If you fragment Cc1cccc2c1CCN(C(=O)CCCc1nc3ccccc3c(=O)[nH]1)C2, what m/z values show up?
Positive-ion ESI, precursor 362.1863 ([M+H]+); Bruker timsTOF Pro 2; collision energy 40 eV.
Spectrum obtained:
strong (>30%): 187.0871 215.0822
medium (5-30%): 148.1127 173.0716 202.1230
weak (<5%): 119.0863 131.0861 161.0719
